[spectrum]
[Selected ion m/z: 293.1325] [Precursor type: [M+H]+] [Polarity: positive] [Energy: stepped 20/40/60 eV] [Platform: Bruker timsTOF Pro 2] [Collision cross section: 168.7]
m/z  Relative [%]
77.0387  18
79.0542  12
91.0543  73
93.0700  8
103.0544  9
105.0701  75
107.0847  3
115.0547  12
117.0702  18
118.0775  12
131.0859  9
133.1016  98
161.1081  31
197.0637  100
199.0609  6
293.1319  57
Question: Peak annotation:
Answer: 197.0637 C10H13O2S+; 133.1016 C10H13+; 117.0702 C9H9+
Question: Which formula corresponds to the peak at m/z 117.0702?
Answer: C9H9+
Question: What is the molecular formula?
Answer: C15H20N2O2S
Question: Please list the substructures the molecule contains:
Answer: benzene ring, pyrazole
Question: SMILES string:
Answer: n1c(C)cc(C)n1S(=O)(=O)c1ccc(C(C)(C)C)cc1
